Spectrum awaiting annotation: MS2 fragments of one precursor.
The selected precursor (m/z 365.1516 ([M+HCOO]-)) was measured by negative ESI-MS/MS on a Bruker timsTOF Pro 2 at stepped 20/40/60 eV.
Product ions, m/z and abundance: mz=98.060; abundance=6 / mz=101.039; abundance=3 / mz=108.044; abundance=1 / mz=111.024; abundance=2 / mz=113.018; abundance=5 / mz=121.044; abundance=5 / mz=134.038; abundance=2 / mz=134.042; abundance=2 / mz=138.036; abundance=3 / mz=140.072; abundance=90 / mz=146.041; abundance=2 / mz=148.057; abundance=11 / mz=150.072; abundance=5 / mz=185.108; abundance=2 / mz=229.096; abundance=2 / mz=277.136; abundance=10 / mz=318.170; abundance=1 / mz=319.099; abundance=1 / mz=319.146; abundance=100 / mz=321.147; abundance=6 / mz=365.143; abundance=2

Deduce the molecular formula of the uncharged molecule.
C17H21FN2O3
Assigned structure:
N1(C(C)=O)CCCC(O)(C(=O)N2CCc3cc(F)ccc3C2)C1
